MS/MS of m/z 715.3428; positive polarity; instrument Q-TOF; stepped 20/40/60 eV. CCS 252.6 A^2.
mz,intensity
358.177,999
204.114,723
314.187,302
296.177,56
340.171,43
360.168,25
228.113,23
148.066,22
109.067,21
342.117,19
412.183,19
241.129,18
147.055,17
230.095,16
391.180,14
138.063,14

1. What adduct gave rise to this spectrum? [2M+H]+
2. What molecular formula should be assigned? C19H23N3O4
3. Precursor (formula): C38H47N6O8+
4. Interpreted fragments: 358.177 C19H24N3O4+; 314.187 C18H24N3O2+; 296.177 C18H22N3O+; 204.114 C11H14N3O+
5. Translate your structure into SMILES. CCN(Cc1nc2ccccc2c(=O)[nH]1)C(=O)C(C(=O)O)C1CCCC1
